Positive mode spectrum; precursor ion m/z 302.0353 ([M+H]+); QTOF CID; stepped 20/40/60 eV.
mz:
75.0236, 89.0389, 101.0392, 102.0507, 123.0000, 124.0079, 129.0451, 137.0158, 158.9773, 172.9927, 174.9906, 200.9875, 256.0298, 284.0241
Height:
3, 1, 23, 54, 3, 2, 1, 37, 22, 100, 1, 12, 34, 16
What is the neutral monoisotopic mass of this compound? 301.0272
What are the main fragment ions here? 256.0298 C12H12Cl2NO+; 172.9927 C8H7Cl2+; 137.0158 C8H6Cl+
Annotate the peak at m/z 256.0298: C12H12Cl2NO+
Chemical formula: C13H13Cl2NO3
Functional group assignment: carboxylic acid, amide, benzene ring, aryl chloride
Enter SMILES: O=C(CCc1cccc(Cl)c1Cl)NC1(C(=O)O)CC1
